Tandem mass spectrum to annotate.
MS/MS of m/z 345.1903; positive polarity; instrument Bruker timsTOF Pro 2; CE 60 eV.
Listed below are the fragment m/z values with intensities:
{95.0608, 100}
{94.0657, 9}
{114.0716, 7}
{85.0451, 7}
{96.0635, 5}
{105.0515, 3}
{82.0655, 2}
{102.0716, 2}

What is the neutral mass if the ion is [M+H]+? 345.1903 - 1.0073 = 344.1830 Da.
Against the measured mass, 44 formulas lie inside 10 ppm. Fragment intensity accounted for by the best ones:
C16H23F3N4O +1.8 ppm, 100%
C19H22F2N4 +5.1 ppm, 100%
C9H20F4N10 +6.3 ppm, 100%
Tied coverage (C16H23F3N4O / C19H22F2N4). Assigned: C16H23F3N4O | +1.8 ppm | RDBE 6
My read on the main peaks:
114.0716 C6H9FN+, loss of C10H15F2N3O
105.0515 C5H7F2+, loss of C11H17FN4O
95.0608 C5H7N2+, loss of C11H17F3N2O
85.0451 C5H6F+, loss of C11H18F2N4O
Fragment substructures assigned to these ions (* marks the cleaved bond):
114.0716 *CC1CC(F)CN1C*
105.0515 *C1CCC(F)(F)C1
95.0608 *Cc1nccn1C
Final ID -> Cn1ccnc1CN1CC(F)CC1CNC(=O)C1CCC(F)(F)C1 | C16H23F3N4O
Isomers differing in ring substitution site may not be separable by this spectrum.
